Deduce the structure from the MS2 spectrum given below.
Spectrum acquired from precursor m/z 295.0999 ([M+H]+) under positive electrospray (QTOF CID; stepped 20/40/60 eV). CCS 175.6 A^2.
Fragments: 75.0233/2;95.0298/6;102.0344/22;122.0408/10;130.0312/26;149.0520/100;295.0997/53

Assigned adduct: [M+H]+. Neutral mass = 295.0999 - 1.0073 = 294.0926 Da.
40 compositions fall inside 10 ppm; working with C16H11FN4O (+3.2 ppm; RDBE 13).
The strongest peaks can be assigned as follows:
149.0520 C8H6FN2+, loss of C8H6N2O
130.0312 C8H4NO+, loss of C8H8FN3
Possible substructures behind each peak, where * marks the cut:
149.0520 *Cc1nc2cc(F)ccc2[nH]1
130.0312 *C(=O)c1cccc(C#N)c1
In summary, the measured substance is N#Cc1cccc(C(=O)NCc2nc3cc(F)ccc3[nH]2)c1, of composition C16H11FN4O.
